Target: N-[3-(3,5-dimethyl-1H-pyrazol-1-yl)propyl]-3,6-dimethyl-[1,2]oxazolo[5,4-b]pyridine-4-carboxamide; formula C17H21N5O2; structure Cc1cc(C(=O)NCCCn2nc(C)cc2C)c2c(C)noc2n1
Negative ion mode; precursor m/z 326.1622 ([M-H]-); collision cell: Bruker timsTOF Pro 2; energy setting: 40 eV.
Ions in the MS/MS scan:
161.057 2 C8H7N3O-
147.057 15 C8H7N2O-
120.045 16
107.038 34
106.030 100
95.062 12 C5H7N2-
78.036 8 C5H4N-
65.004 10 C4HO-
Ion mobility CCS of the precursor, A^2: 183.3
